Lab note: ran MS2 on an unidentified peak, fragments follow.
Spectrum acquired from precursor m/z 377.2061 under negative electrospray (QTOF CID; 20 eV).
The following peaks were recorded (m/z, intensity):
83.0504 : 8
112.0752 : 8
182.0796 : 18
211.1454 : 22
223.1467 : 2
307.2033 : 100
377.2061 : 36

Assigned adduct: [M-H]-. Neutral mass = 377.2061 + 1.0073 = 378.2134 Da.
formula_candidates=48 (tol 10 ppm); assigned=C18H29F3N2O3; error=+0.9 ppm; rdbe=4
Candidate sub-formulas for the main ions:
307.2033 C17H27N2O3-, loss of CHF3
211.1454 C11H19N2O2-, loss of C7H9F3O
182.0796 C7H11F3NO-, loss of C11H17NO2
112.0752 C6H10NO-, loss of C12H18F3NO2
83.0504 C5H7O-, loss of C13H21F3N2O2
Fragmentation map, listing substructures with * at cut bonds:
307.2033 *C(O)C1CCCN(C(=O)NC2CCOC3(CCCCC3)C2)C1
211.1454 *N(*)C(=O)NC1CCOC2(CCCCC2)C1
182.0796 *N1CCCC(C(O)C(F)(F)F)C1
Verdict: O=C(NC1CCOC2(CCCCC2)C1)N1CCCC(C(O)C(F)(F)F)C1 (formula C18H29F3N2O3).
